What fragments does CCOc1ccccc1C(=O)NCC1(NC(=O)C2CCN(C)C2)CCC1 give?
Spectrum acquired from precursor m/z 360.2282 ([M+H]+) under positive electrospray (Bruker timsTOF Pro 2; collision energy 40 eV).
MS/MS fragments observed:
69.033 [32] [C4H5O+]; 82.065 [41] [C5H8N+]; 84.081 [289] [C5H10N+]; 93.070 [61] [C7H9+]; 103.054 [50] [C8H7+]; 111.092 [28] [C6H11N2+]; 112.076 [230] [C6H10NO+]; 121.029 [309] [C7H5O2+]; 121.065 [949] [C8H9O+]; 131.050 [172] [C9H7O+]; 149.060 [999] [C9H9O2+]; 232.135 [94] [C14H18NO2+]
